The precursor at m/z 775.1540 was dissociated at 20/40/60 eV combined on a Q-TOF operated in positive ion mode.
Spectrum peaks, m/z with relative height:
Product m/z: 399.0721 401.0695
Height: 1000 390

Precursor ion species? [2M+Na]+. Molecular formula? C18H17ClN2O5.
